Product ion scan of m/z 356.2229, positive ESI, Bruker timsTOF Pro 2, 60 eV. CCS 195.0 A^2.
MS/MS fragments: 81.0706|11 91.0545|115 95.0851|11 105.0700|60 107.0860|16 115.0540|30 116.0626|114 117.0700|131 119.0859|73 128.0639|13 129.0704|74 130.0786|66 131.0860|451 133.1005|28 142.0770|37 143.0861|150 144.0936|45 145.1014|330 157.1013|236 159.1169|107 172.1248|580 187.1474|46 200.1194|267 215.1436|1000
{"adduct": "[M+H-NH3]+", "neutral_mass": "372.2413", "formula": "C22H32N2O3", "precursor_ion": "C22H30NO3+", "fragments": "215.1436 C15H19O+, 200.1194 C14H16O+, 172.1248 C13H16+, 145.1014 C11H13+, 131.0860 C10H11+", "smiles": "CC1(C)CCC(C)(C)c2cc(C(=O)NCC3(C(N)=O)CCOCC3)ccc21"}
